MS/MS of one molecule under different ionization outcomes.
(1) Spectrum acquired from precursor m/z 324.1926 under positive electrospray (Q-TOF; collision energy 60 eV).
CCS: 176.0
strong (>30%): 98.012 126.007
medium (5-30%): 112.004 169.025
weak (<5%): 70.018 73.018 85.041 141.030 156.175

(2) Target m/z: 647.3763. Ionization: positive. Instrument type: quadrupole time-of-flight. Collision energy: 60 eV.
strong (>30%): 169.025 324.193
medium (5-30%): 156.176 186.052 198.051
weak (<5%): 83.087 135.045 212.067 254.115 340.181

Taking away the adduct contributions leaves 323.1853 from 324.1926 as [M+H]+, 323.1845 from 647.3763 as [2M+H]+.
1. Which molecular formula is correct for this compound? C16H25N3O4
2. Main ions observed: from the [2M+H]+ precursor, 324.193 C16H26N3O4+, 212.067 C8H10N3O4+, 198.051 C7H8N3O4+, 186.052 C6H8N3O4+, 156.176 C10H22N+
3. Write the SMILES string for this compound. COc1c(C(=O)N2CCC(C)(C)CC(C)(C)C2)[nH]c(=O)[nH]c1=O
4. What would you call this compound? 5-methoxy-6-(3,3,5,5-tetramethylazepane-1-carbonyl)-1,2,3,4-tetrahydropyrimidine-2,4-dione
